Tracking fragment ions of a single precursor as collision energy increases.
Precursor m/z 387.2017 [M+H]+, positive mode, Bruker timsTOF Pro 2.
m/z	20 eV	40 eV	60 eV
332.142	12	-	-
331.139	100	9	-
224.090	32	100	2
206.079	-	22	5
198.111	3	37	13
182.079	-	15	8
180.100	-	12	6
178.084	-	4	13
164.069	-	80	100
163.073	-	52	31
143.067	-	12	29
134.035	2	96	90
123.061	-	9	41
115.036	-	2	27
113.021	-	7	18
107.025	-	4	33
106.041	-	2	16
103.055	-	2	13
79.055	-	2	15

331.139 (C14H18F3N4O2+) is most intense at low collision energy but is overtaken by 164.069 (C7H9F3N+) at high collision energy.
- Formula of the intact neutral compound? C18H25F3N4O2
- SMILES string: CC(C)(C)n1cc(C#N)cc1NC(=O)N1CCC(C(C)(O)C(F)(F)F)CC1
- Name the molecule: N-(1-tert-butyl-4-cyano-1H-pyrrol-2-yl)-4-(1,1,1-trifluoro-2-hydroxypropan-2-yl)piperidine-1-carboxamide
